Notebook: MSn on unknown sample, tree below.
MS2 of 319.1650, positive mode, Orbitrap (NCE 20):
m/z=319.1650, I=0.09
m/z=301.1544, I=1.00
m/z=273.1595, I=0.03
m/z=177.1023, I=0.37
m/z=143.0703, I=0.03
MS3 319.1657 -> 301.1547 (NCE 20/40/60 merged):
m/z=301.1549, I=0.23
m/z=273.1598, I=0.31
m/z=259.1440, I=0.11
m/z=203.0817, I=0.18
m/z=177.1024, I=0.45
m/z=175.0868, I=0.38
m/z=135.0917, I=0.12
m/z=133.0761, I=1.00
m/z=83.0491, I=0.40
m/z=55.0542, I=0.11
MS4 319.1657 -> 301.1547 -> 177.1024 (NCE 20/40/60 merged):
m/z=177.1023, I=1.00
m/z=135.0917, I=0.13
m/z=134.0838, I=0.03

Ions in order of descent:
C17H23N2O4+ -(H2O)-> C17H21N2O3+ -(C7H8O2)-> C10H13N2O+
State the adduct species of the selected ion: [M+H]+
Deduce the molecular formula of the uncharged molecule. C17H22N2O4
Enter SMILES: c1(NC(=O)CC(C)(C)CC(=O)O)ccc2c(c1)CCN2C(C)=O
